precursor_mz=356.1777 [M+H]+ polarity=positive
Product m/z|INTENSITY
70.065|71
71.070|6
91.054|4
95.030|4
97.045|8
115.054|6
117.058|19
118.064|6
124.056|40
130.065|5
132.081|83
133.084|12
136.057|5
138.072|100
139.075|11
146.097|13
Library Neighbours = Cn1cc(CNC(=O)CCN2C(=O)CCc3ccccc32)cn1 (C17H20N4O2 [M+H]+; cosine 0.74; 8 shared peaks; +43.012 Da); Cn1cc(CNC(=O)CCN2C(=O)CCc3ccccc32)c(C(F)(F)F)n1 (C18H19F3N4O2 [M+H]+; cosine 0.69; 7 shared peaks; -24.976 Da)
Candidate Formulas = C15H25F4N3S (-0.3 ppm), C20H22FN3O2 (+2.3 ppm), C20H25N3OS (-4.0 ppm), C17H26ClF4N (+4.0 ppm), C10H26ClN9OS (+9.8 ppm); 48 CHNOPSFCl formulas within 10 ppm
Formula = C20H22FN3O2
Fragments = 146.097 C10H12N+; 136.057 C8H7FN+; 130.065 C9H8N+; 124.056 C7H7FN+; 117.058 C8H7N+; 97.045 C6H6F+; 95.030 C6H4F+; 70.065 C4H8N+
Groups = amide; tertiary amine; benzene ring; aryl fluoride
Smiles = C(=O)(C(C)N(C)CC(=O)Nc1cccc(F)c1)N1CCc2ccccc21
Instrument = Bruker timsTOF Pro 2
Collision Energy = 60 eV
Ccs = 189.7
